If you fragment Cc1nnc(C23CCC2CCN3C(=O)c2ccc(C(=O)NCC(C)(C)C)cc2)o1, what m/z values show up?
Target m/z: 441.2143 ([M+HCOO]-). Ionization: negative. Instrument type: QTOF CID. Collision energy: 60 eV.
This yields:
81.0322 ... 857
92.0496 ... 1000 (C6H6N-)
93.0450 ... 204 (C5H5N2-)
107.0593 ... 374
134.0724 ... 209 (C7H8N3-)
149.0712 ... 706 (C8H9N2O-)
186.0927 ... 116 (C12H12NO-)
190.1231 ... 270 (C12H16NO-)
256.1376 ... 404
297.1248 ... 51
305.2235 ... 51
